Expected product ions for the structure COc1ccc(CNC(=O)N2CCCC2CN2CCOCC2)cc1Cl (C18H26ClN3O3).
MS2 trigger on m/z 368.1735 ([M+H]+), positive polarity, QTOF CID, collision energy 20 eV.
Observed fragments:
84.082 13 C5H10N+
155.026 6 C8H8ClO+
171.150 100 C9H19N2O+
197.129 3 C10H17N2O2+
281.106 11 C14H18ClN2O2+
368.175 85 C18H27ClN3O3+
Collision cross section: 184.6
